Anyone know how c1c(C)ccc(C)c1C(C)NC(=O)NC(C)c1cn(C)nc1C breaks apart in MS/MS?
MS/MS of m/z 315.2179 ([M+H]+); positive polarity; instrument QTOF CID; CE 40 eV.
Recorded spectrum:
82.066:25 97.077:220[C5H9N2+] 123.093:999[C7H11N2+] 133.102:117[C10H13+] 166.098:178[C8H12N3O+]
Ion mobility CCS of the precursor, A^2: 177.5
